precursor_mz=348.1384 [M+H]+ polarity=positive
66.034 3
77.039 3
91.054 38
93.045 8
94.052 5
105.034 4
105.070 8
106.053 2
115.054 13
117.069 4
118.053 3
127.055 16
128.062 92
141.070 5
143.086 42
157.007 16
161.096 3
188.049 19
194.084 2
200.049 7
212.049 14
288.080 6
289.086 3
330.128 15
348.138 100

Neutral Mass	347.1304
Candidate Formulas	C17H21N3O3S (+2.2 ppm), C9H25N5O5S2 (+4.1 ppm), C19H22ClNO3 (+6.6 ppm), C11H21ClF3N5O2 (-7.1 ppm); 72 CHNOPSFCl formulas within 10 ppm
Formula	C17H21N3O3S
Neutral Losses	H2O (water) to 330.128
Smiles	CNS(=O)(=O)c1ccc(NCC2(c3ccccc3)CC(O)C2)nc1
Instrument	Bruker timsTOF Pro 2
Collision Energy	stepped 20/40/60 eV
Ccs	184.4
